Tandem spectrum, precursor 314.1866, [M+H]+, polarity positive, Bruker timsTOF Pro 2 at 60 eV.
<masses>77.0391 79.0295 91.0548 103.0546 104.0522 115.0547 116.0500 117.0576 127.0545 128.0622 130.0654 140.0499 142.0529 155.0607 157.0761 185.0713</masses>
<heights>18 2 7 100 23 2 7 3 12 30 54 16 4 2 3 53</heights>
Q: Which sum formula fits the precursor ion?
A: C18H24N3O2+
Q: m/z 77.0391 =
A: C6H5+
Q: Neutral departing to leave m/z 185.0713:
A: C7H15NO
Q: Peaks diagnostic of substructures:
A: 77.0391 = phenyl
Q: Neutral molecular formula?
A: C18H23N3O2
Q: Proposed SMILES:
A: c1(-c2n[nH]c(C(=O)N3CCC(CCCO)C3)c2C)ccccc1
